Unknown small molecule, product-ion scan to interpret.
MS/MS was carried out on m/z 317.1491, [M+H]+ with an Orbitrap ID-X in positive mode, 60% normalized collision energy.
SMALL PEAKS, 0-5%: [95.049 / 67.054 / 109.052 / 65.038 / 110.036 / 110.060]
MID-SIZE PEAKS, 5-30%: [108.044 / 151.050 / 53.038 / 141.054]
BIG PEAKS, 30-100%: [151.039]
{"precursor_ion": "C17H21N2O4+", "formula": "C17H20N2O4", "smiles": "COc1cc(C(=O)NN=Cc2ccc(C)o2)ccc1OC(C)C"}
